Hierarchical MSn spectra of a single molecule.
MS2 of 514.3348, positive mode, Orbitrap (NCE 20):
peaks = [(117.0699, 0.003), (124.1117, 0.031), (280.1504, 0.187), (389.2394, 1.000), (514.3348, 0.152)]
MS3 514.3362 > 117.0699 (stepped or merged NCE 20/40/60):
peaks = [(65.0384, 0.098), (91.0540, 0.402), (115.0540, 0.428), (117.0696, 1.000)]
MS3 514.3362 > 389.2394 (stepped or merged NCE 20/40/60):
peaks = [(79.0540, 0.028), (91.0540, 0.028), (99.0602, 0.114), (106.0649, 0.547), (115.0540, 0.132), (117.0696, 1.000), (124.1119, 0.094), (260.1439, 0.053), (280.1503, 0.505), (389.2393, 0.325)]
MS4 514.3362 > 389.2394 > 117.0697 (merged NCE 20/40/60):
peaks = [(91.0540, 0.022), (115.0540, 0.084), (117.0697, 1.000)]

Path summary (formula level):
C29H42F2N5O+ -(C20H33F2N5O)-> C9H9+
C29H42F2N5O+ -(C6H11N3)-> C23H31F2N2O+ -(C14H22F2N2O)-> C9H9+
adduct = [M+H]+
formula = C29H41F2N5O
class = Alkaloids and derivatives / Tropane alkaloids
smiles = Cc1nnc(C(C)C)n1C1CC2CCC(C1)N2CCC(NC(=O)C1CCC(F)(F)CC1)c1ccccc1
name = Maraviroc
